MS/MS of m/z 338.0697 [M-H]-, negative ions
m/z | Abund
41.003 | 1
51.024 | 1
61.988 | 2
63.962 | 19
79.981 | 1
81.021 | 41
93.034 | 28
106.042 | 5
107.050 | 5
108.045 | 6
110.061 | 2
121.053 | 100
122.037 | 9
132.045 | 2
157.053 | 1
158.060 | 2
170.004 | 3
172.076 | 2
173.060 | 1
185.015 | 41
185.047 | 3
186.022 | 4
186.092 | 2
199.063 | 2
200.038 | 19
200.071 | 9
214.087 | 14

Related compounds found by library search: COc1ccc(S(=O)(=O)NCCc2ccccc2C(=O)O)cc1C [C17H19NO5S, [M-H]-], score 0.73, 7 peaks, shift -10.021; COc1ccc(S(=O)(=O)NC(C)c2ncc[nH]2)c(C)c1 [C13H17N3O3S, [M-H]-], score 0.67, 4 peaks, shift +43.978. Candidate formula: C15H17NO6S. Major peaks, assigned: 185.015 C7H7NO3S-, 121.053 C7H7NO-, 93.034 C6H5O-. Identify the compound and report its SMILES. c1c(S(=O)(=O)NCc2cc(C(=O)O)c(C)o2)ccc(OC)c1C. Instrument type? Orbitrap ID-X. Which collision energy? 60% (normalized).
